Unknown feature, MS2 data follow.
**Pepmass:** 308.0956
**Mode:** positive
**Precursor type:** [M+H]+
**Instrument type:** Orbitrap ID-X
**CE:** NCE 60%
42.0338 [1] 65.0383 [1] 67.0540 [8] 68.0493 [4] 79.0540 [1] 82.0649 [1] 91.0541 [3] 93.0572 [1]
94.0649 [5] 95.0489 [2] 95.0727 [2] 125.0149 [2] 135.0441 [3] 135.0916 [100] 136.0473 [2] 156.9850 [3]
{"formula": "C15H15ClFN3O", "smiles": "Cn1nc(CNC(=O)c2c(F)cccc2Cl)cc1C1CC1"}
